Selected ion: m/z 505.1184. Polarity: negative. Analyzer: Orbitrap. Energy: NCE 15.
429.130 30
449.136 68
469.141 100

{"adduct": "[M+Cl]-", "neutral_mass": "470.1501", "formula": "C23H21F3N6S", "precursor_ion": "C23H21ClF3N6S-", "fragments": "469.141 C23H20F3N6S-, 449.136 C23H19F2N6S-, 429.130 C23H18FN6S-", "smiles": "N#Cc1cc2cc(CN3CCC(Nc4ncnc5sc(CC(F)(F)F)cc45)CC3)ccc2[nH]1"}
